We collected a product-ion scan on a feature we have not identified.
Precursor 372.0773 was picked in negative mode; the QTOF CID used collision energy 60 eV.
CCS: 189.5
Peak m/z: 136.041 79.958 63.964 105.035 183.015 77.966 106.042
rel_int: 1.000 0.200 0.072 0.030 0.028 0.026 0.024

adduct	[M-H]-
formula	C16H15N5O4S
smiles	O=[N+]([O-])c1ccc(CS(=O)(=O)NCc2ccc(-n3cccn3)nc2)cc1
